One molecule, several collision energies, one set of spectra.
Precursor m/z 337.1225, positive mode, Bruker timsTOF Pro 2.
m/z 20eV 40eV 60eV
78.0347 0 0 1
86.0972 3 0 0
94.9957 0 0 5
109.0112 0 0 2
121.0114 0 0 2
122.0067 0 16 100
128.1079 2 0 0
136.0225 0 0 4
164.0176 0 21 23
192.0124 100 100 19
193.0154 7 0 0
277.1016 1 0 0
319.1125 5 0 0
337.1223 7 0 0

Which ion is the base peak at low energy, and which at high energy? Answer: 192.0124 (C9H6NO2S+) and 122.0067 (C6H4NS+), respectively.
Question: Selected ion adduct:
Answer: [M+H]+
Question: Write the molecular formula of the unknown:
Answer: C16H20N2O4S
Question: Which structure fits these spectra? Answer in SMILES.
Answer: CC(C)CN(CCC(=O)O)C(=O)c1ccc2c(c1)NC(=O)CS2
Question: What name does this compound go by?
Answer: 3-[N-(2-methylpropyl)-1-(3-oxo-3,4-dihydro-2H-1,4-benzothiazin-6-yl)formamido]propanoic acid
